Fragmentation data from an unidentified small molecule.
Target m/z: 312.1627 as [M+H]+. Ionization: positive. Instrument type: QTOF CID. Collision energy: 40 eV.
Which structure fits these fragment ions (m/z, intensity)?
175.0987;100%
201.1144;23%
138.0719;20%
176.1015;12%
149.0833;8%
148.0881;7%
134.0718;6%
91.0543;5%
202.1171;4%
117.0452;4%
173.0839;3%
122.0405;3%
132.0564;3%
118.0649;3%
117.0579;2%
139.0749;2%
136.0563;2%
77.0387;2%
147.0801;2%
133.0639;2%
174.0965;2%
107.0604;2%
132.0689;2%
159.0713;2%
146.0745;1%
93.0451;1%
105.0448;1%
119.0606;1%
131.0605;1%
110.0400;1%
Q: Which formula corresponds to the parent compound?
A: C17H18FN5
Q: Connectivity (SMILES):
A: Cc1nnc(N2CCN(c3ccccc3F)CC2)c(C#N)c1C
